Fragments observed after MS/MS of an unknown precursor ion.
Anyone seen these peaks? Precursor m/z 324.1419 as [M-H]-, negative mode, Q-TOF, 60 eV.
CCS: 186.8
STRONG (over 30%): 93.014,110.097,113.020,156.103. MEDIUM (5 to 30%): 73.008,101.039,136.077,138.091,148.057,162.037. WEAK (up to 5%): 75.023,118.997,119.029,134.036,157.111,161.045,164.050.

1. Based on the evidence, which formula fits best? C17H21F2NO3
2. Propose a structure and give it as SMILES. O=C(O)CCC1CCCCN1C(=O)CCc1cc(F)ccc1F
